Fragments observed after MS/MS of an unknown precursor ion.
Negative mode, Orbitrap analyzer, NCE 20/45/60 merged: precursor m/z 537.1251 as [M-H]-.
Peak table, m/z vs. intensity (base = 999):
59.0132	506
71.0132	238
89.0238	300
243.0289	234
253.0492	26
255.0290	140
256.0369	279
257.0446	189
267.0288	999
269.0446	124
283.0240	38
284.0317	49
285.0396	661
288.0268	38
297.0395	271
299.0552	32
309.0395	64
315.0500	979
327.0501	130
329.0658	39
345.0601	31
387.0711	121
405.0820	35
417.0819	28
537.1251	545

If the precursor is [M-H]-, then M = 537.1251 + 1.0073 = 538.1324 Da.
Considering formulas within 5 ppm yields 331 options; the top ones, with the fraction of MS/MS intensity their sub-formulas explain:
C26H29ClFO7P +0.1 ppm, 87%
C24H17F3N8O4 -0.2 ppm, 87%
C24H26O14 +0.2 ppm, 87%
C25H29F2N2O3PS2 -0.3 ppm, 84%
Tied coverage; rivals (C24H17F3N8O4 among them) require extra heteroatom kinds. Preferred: C24H26O14, +0.2 ppm, RDBE 12.
Annotated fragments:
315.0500 C16H11O7-, loss of C8H14O7
297.0395 C16H9O6-, loss of C8H16O8
285.0396 C15H9O6-, loss of C9H16O8
267.0288 C15H7O5-, loss of C9H18O9
256.0369 C14H8O5-, loss of C10H17O9
243.0289 C13H7O5-, loss of C11H18O9
89.0238 C3H5O3-, loss of C21H20O11
71.0132 C3H3O2-, loss of C21H22O12
59.0132 C2H3O2-, loss of C22H22O12; acetate or sugar cross-ring ion
Fragment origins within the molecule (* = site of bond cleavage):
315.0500 *C(CO)OC(*)c1c(O)cc2oc3ccc(O)cc3c(=O)c2c1O
256.0369 *C(*)c1c(O)cc2oc3ccc(O)cc3c(=O)c2c1O
243.0289 *c1c(O)cc2oc3ccc(O)cc3c(=O)c2c1O
Spectrum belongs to Sibiricaxanthone B (C24H26O14); structure given as O=c1c2cc(O)ccc2oc2cc(O)c(C3OC(CO)C(O)C(O)C3OC3OCC(O)(CO)C3O)c(O)c12.
What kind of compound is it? Organoheterocyclic compounds / Benzopyrans
